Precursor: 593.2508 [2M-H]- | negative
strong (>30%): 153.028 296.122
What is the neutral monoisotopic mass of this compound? 297.1289. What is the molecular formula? C14H17F2N3O2. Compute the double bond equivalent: 7. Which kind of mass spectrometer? Bruker timsTOF Pro 2. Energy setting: 40 eV. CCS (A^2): 232.0.
